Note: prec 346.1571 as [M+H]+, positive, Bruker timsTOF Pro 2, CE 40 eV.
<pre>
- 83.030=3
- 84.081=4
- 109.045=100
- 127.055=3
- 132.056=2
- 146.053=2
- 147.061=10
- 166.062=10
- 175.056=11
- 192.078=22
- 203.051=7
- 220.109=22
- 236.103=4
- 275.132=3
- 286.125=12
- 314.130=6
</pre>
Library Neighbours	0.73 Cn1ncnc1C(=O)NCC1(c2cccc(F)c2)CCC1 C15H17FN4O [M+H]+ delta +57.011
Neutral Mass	345.1489
Formula	C18H20FN3O3
Precursor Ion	C18H21FN3O3+
Fragments	314.130 C17H17FN3O2+, 236.103 C11H14N3O3+, 175.056 C11H8FO+, 147.061 C10H8F+, 109.045 C7H6F+
Neutral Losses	CH4O (methanol) to 314.130
Diagnostic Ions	109.045 = fluorobenzyl, 84.081 = tetrahydropyridinium (piperidine type)
Smiles	COC(=O)c1ccc(N2CCCC(OCc3ccccc3F)C2)nn1
Name	methyl 6-[(3S)-3-[(2-fluorophenyl)methoxy]piperidin-1-yl]pyridazine-3-carboxylate
